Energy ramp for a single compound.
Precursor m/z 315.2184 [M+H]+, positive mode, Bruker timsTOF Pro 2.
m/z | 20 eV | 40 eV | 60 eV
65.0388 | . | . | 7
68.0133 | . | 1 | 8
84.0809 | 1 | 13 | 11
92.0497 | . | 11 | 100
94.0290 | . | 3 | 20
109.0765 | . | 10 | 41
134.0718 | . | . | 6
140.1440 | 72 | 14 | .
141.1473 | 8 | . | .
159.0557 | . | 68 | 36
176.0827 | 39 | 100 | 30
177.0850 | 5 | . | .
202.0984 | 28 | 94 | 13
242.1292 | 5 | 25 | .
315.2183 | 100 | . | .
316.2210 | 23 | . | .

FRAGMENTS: 242.1292 C14H16N3O+; 202.0984 C11H12N3O+; 176.0827 C9H10N3O+; 159.0557 C9H7N2O+; 140.1440 C9H18N+; 84.0809 C5H10N+
FORMULA: C18H26N4O
SMILES: Cc1ccc2nc(NC3CC(C)(C)NC(C)(C)C3)cc(=O)n2c1
